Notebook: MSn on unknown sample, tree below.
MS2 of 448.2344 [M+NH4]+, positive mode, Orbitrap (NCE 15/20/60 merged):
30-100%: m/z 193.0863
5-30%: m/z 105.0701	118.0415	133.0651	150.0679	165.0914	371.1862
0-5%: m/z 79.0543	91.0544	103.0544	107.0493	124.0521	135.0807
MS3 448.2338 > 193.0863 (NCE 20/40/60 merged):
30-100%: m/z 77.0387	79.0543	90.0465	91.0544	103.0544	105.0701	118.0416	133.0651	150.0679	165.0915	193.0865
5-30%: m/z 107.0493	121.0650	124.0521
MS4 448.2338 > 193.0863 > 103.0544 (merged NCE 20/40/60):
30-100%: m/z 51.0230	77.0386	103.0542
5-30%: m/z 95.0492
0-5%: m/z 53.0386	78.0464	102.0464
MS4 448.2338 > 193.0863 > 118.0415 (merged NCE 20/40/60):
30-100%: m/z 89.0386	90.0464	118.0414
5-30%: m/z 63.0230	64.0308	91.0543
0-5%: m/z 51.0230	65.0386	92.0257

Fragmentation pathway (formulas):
C24H34NO7+ -(C13H21NO4)-> C11H13O3+ -(C3H6O3)-> C8H7+
C24H34NO7+ -(C13H21NO4)-> C11H13O3+ -(C3H7O2)-> C8H6O+
Proposed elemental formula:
C24H30O7
Which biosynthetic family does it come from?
Shikimates and Phenylpropanoids / Lignans
Any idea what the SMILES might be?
C=CCc1cc(OC)c(OC(C)C(OC(C)=O)c2ccc(OC)c(OC)c2)c(OC)c1
Name:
Maceneolignan H
